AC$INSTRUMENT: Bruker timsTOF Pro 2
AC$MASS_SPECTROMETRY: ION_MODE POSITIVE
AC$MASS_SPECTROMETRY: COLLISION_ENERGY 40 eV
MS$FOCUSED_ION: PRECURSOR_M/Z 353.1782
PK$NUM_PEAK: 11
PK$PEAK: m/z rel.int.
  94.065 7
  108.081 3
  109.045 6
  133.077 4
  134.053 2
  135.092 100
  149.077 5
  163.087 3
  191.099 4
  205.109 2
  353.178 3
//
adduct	[M+H]+
formula	C20H21FN4O
fragments	149.077 C10H10F+, 109.045 C7H6F+, 94.065 C6H8N+
rdbe	12
groups	benzene ring, pyrazole, aryl fluoride
smiles	Cc1ccc(F)cc1C1(c2noc(C3CCc4cnn(C)c4C3)n2)CC1
